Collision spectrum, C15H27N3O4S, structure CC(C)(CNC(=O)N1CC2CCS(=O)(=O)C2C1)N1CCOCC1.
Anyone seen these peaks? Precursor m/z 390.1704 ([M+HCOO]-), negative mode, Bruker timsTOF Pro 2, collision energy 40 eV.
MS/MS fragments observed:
No.|Peak m/z|abundance|annotation
1|79.955|4|O3S-
2|90.986|9|C2H3O2S-
3|94.981|94|
4|114.054|12|
5|160.044|100|C6H10NO2S-
6|162.049|3|
7|295.164|13|
8|344.162|6|C15H26N3O4S-
